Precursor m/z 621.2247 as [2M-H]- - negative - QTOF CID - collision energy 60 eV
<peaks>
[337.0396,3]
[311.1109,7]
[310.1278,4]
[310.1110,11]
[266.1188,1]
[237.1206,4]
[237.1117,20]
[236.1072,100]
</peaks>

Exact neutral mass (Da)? 311.1158
Give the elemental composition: C18H17NO4
Assigned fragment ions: 310.1110 C18H16NO4-, 236.1072 C16H14NO-
Connectivity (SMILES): O=C(O)C1CCOC1c1cncc(-c2cccc3c2OCC3)c1
